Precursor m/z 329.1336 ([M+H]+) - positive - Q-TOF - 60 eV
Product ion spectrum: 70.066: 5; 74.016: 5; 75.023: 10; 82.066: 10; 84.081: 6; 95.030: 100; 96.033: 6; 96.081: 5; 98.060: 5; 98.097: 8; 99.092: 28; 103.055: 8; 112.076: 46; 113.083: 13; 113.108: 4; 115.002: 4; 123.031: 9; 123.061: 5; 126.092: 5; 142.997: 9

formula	C15H21FN2O3S
smiles	CC1CN(C(=O)C(C)S(=O)(=O)c2ccc(F)cc2)CC(C)N1
name	1-(3,5-dimethylpiperazin-1-yl)-2-(4-fluorobenzenesulfonyl)propan-1-one
